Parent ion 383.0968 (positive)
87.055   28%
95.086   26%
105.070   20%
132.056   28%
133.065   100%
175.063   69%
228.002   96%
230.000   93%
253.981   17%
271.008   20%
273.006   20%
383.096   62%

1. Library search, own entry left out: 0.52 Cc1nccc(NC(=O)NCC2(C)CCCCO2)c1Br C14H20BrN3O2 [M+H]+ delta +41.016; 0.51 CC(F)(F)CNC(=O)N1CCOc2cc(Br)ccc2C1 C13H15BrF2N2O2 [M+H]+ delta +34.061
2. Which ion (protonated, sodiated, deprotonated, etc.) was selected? [M+H]+
3. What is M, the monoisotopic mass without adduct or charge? 382.0892
4. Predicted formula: C17H23BrN2O3
5. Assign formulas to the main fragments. 271.008 C10H12BrN2O2+, 228.002 C9H11BrNO+, 175.063 C10H9NO2+, 133.065 C9H9O+, 132.056 C9H8O+, 105.070 C8H9+, 95.086 C7H11+, 87.055 C3H7N2O+
6. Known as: 8-bromo-N-[2-(2-hydroxyethyl)cyclopentyl]-2,3,4,5-tetrahydro-1,4-benzoxazepine-4-carboxamide
7. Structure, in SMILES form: O=C(NC1CCCC1CCO)N1CCOc2cc(Br)ccc2C1
8. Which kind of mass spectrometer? Bruker timsTOF Pro 2
9. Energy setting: 20/40/60 eV combined
10. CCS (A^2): 179.6
